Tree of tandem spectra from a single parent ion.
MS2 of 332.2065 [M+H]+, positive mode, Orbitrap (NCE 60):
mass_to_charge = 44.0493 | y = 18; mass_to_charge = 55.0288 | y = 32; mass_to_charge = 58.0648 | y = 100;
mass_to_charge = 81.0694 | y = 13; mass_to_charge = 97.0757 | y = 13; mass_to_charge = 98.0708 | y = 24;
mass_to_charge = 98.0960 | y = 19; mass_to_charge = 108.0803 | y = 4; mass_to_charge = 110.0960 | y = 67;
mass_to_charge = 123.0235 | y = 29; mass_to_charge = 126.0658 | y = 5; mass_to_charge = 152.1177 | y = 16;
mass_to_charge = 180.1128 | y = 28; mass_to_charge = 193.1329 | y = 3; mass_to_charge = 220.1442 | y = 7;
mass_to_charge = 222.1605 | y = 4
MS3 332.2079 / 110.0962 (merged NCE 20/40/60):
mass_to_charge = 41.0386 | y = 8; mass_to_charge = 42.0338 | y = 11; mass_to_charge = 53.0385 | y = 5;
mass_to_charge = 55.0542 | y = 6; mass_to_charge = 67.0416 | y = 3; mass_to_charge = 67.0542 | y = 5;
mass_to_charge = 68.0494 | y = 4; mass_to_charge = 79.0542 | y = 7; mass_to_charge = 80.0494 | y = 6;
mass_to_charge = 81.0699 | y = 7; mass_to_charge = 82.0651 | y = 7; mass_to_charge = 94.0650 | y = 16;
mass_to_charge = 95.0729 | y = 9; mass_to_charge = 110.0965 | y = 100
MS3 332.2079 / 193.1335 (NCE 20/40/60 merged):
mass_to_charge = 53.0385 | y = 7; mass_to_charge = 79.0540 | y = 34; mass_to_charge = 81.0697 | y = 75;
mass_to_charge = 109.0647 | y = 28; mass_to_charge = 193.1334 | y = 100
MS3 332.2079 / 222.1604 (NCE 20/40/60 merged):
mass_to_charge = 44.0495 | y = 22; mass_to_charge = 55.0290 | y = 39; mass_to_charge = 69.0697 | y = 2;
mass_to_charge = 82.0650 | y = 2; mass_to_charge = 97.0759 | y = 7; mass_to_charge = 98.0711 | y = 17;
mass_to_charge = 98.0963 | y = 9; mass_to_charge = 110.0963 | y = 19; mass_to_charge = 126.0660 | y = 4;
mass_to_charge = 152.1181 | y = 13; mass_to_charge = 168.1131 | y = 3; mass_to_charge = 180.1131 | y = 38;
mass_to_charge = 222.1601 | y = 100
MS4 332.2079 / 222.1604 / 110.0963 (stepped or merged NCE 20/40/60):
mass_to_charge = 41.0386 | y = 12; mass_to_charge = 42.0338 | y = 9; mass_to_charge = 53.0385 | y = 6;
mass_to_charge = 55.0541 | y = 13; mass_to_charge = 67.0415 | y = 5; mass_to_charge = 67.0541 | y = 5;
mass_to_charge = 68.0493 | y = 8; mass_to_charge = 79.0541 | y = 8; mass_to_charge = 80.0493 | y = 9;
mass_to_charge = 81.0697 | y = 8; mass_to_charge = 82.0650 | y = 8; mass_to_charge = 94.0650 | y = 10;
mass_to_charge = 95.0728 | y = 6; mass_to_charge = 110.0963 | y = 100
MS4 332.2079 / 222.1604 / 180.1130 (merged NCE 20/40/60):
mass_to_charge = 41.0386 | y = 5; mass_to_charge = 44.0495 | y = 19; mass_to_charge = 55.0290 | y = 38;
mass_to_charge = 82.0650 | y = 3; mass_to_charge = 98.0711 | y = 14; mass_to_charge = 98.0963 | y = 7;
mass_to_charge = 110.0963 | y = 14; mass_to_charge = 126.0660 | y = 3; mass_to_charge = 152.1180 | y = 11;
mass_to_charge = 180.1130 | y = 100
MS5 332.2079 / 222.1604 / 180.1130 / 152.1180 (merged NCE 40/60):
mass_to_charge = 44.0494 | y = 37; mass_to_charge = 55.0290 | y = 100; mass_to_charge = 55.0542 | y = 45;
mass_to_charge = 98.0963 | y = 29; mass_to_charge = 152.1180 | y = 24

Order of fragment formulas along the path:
C17H26N5O2+, minus C10H14N4O2 gives C7H12N+
C17H26N5O2+, minus C6H9N3O gives C11H17N2O+
C17H26N5O2+, minus C5H6N2O gives C12H20N3O+, minus C5H8N2O gives C7H12N+
C17H26N5O2+, minus C5H6N2O gives C12H20N3O+, minus C3H6 gives C9H14N3O+, minus CO gives C8H14N3+
Chemical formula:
C17H25N5O2
Report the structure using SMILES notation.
Cc1cnc(OCC2CCCN(Cc3nc(C(C)C)no3)C2)nc1
